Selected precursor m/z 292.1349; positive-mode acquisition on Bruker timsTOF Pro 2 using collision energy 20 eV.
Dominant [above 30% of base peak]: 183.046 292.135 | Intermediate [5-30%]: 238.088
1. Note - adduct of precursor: [M+H]+
2. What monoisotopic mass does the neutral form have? 291.1271
3. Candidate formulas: C16H18FNO3 (+1.9 ppm), C13H23Cl2N3 (+2.5 ppm), C11H22ClN5S (-2.8 ppm), C11H19ClFN5O (+4.8 ppm); 22 CHNOPSFCl formulas within 10 ppm
4. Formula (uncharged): C16H18FNO3
5. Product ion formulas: 238.088 C12H13FNO3+; 183.046 C9H8FO3+
6. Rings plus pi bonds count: 8
7. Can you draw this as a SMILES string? C#CCN(CC1CC1)C(=O)c1cc(OC)c(OC)cc1F
8. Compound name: N-(cyclopropylmethyl)-2-fluoro-4,5-dimethoxy-N-(prop-2-yn-1-yl)benzamide
